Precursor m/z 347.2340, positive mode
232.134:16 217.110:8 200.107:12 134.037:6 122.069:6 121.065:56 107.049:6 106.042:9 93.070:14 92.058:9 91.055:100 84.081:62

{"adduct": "[M+H]+", "formula": "C20H30N2O3", "precursor_ion": "C20H31N2O3+", "fragments": "121.065 C8H9O+, 91.055 C7H7+, 84.081 C5H10N+", "groups": "amide; methoxy; tertiary amine; benzene ring; morpholine; pyrrolidine", "name": "1-{2-[(2,6-dimethylmorpholin-4-yl)methyl]pyrrolidin-1-yl}-2-(2-methoxyphenyl)ethan-1-one", "smiles": "O1C(C)CN(CC2CCCN2C(=O)Cc2ccccc2OC)CC1C", "instrument": "Bruker timsTOF Pro 2", "collision_energy": "60 eV", "ccs": "182.3"}
